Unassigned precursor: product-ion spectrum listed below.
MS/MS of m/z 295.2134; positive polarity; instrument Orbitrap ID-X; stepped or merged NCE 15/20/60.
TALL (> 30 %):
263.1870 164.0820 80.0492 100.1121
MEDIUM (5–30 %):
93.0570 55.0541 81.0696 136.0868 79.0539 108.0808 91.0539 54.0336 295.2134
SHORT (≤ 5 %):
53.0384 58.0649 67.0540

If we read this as [M+H]+, the neutral should be 295.2134 - 1.0073 = 294.2061 Da.
5 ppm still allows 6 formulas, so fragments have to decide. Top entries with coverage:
C8H26N10S -0.5 ppm, 20%
C15H26N4O2 +1.9 ppm, 72%
C12H27FN4O3 -2.0 ppm, 40%
C10H27ClN8 +4.8 ppm, 16%
Formula C15H26N4O2 matches the most product ion signal (+1.9 ppm, 5 rings plus double bonds).
Explained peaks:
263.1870 C14H23N4O+, loss of methanol (CH4O)
164.0820 C8H10N3O+, loss of C7H17NO
100.1121 C6H14N+, loss of C9H13N3O2
93.0570 C6H7N+, loss of C9H20N3O2
80.0492 C5H6N+, loss of C10H21N3O2
Candidate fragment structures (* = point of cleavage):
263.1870 *C(CC)(CC)CNC(=O)C1(Cc2cn[nH]n2)CCC1
164.0820 *C(=O)C1(Cc2cn[nH]n2)CCC1
100.1121 *NCC(*)(CC)CC
Identified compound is N-(2-ethyl-2-methoxybutyl)-1-[(1H-1,2,3-triazol-5-yl)methyl]cyclobutane-1-carboxamide; C15H26N4O2; CCC(CC)(CNC(=O)C1(Cc2cn[nH]n2)CCC1)OC
